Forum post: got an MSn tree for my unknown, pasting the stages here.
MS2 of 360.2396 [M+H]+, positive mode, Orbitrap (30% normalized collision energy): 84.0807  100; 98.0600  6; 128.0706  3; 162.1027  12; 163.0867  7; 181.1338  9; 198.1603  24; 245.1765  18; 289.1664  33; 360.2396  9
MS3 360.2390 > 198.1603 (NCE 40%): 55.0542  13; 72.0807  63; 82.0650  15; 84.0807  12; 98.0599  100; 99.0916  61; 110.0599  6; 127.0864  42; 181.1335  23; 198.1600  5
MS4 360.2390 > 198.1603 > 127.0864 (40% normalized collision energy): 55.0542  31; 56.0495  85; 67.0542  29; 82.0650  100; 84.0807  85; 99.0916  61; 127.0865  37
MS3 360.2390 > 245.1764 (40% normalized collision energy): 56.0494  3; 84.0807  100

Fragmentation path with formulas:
C19H30N5O2+ -(C9H10N2O)-> C10H20N3O+ -(C4H9N)-> C6H11N2O+
C19H30N5O2+ -(C5H9NO2)-> C14H21N4+
Which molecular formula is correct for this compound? C19H29N5O2. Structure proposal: O=C(Cc1n[nH]c2c1CCCC2)NC1CCCN(C(=O)N2CCCC2)C1.
